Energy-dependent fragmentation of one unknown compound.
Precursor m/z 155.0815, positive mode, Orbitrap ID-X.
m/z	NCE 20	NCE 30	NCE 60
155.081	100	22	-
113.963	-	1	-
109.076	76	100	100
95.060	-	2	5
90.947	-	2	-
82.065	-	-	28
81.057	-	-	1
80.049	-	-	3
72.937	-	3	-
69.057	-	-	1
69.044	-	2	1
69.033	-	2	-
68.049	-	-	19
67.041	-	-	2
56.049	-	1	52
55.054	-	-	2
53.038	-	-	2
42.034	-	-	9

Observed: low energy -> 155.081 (C7H11N2O2+) base peak; high energy -> 109.076 (C6H9N2+) base peak.
Which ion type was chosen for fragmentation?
[M+H]+
Assign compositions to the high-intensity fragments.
109.076 C6H9N2+
What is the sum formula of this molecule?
C7H10N2O2
Write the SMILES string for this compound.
Cc1c(CC(=O)O)cnn1C
